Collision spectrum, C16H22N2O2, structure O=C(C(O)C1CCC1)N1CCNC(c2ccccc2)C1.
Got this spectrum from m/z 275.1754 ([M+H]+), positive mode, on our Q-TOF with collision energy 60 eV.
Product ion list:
72.045; 18 <C3H6NO+>
77.039; 90 <C6H5+>
91.054; 71 <C7H7+>
93.058; 9 <C6H7N+>
95.050; 23 <C6H7O+>
103.054; 100 <C8H7+>
105.070; 22 <C8H9+>
115.054; 18 <C9H7+>
117.058; 33 <C8H7N+>
117.071; 10 <C9H9+>
118.064; 32 <C8H8N+>
120.081; 63 <C8H10N+>
127.054; 16 <C10H7+>
128.048; 9 <C9H6N+>
128.063; 51 <C10H8+>
130.065; 30 <C9H8N+>
